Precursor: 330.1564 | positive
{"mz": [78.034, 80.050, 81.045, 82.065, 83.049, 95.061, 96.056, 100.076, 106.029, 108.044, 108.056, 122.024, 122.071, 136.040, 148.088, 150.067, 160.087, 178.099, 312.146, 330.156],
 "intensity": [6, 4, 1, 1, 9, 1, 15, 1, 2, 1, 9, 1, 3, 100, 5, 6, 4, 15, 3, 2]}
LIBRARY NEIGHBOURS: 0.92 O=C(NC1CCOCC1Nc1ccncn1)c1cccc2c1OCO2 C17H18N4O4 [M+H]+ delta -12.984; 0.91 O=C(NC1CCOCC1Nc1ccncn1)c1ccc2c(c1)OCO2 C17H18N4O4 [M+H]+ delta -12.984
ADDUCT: [M+H]+
NEUTRAL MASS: 329.1488
FORMULA: C16H19N5O3
PRECURSOR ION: C16H20N5O3+
SMILES: COc1ncccc1C(=O)NC1CCOCC1Nc1ccncn1
INSTRUMENT: Bruker timsTOF Pro 2
COLLISION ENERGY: 40 eV
CCS: 180.9
